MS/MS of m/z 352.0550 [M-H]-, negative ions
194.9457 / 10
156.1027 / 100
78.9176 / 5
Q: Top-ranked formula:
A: C16H20BrNO3
Q: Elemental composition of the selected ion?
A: C16H19BrNO3-
Q: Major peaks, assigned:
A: 194.9457 C8H4BrO-; 156.1027 C8H14NO2-; 78.9176 Br-
Q: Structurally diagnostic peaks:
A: 78.9176 = bromide
Q: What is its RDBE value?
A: 7
Q: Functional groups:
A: carboxylic acid, amide, benzene ring, piperidine, aryl bromide
Q: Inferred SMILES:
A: O=C(O)CCC1CCCN(C(=O)Cc2cccc(Br)c2)C1
Q: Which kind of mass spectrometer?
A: Bruker timsTOF Pro 2
Q: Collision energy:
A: 40 eV
Q: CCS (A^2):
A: 176.0
